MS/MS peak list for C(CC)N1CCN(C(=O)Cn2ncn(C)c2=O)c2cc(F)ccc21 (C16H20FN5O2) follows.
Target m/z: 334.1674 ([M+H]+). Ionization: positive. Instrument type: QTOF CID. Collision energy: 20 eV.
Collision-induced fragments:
Mz = { 112.0509, 334.1677, 140.0456, 194.1213, 195.1287, 207.1299, 137.0960, 136.0863, 123.0687, 122.0709, 96.0554, 149.0584, 257.0856, 304.1184 };
intensity = { 999, 774, 406, 304, 239, 193, 175, 69, 51, 38, 23, 22, 21, 21 };
assignment = ["C4H6N3O+", "C16H21FN5O2+", "C5H6N3O2+", "C11H15FN2+", "C11H16FN2+", "C12H16FN2+", "", "", "", "", "C4H6N3+", "", "C13H10FN4O+", "C14H15FN5O2+"]
CCS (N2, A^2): 171.1
